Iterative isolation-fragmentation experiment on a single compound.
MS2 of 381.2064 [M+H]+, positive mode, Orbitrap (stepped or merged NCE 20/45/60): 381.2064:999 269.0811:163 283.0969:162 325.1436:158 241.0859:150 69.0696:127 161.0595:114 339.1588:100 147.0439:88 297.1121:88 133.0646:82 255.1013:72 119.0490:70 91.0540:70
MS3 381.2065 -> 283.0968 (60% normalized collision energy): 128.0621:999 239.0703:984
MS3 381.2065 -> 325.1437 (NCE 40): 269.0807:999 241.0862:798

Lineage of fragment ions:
C24H29O4+ -(C7H14)-> C17H15O4+
C24H29O4+ -(C4H8)-> C20H21O4+
Formula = C24H28O4
Smiles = C=CC(C)(C)c1cc2c(O)c3c(c(C(C)(C)C=C)c2oc1=O)OC(C)(C)C=C3
Name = Clausarin
Reported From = Clausena excavata, Citrus trifoliata and 8 more
